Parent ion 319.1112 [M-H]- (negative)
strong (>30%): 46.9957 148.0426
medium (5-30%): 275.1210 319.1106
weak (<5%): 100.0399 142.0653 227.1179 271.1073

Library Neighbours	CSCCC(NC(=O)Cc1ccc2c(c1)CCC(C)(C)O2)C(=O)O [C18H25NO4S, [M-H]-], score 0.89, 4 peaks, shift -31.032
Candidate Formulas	C11H20F4N2O2S (+1.0 ppm), C16H20N2O3S (-3.1 ppm), C13H22Cl2N4O (+4.4 ppm); 29 CHNOPSFCl formulas within 5 ppm
Formula	C16H20N2O3S
Class	Organic acids and derivatives > Carboxylic acids and derivatives
Smiles	CSCCC(NC(=O)Cc1c(C)[nH]c2ccccc12)C(=O)O
Instrument	Orbitrap ID-X, MSn scans merged into one pseudo-MS2
Collision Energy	NCE 20/30/40/60 merged
